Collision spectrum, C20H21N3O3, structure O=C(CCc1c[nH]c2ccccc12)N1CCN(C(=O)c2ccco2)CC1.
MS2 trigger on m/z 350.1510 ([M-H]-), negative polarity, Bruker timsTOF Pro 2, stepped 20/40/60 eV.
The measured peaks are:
Mz: [67.019, 84.045, 111.057, 136.040, 179.083, 221.093, 350.151]
rel_int: [10, 8, 13, 8, 53, 98, 100]
Ion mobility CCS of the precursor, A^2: 179.2
